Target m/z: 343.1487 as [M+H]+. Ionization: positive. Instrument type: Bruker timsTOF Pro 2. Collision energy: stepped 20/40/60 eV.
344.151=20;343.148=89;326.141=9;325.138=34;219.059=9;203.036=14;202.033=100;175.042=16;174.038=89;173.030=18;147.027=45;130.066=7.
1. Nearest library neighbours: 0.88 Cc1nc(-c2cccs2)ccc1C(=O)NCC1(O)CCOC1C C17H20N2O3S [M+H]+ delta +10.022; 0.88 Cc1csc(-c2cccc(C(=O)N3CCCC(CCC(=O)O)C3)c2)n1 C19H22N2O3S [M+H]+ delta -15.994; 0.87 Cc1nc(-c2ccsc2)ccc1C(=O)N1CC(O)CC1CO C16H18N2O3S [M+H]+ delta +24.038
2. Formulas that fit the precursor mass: C15H25ClF2O4 (+1.4 ppm), C13H24F2N2O4S (-3.1 ppm), C19H22N2O2S (+3.6 ppm), C11H27ClN6S2 (-3.8 ppm), C12H19FN8OS (+8.1 ppm); 63 CHNOPSFCl formulas within 10 ppm
3. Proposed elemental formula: C19H22N2O2S
4. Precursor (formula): C19H23N2O2S+
5. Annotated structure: Cc1nc(-c2cccs2)ccc1C(=O)NCC(O)(C1CC1)C1CC1
6. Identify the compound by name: N-(2,2-dicyclopropyl-2-hydroxyethyl)-2-methyl-6-(thiophen-2-yl)pyridine-3-carboxamide
